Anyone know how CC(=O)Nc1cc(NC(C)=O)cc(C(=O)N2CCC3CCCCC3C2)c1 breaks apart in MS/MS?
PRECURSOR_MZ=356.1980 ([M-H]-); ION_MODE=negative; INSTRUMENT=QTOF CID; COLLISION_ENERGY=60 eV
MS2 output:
66.035	23
107.062	320
132.045	32
133.041	331
134.048	31
148.064	32
149.072	38
175.050	50
203.155	107
231.149	57
244.182	467
255.150	53
270.163	48
272.178	999
298.156	280
314.186	117
340.167	32
CCS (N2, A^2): 194.4
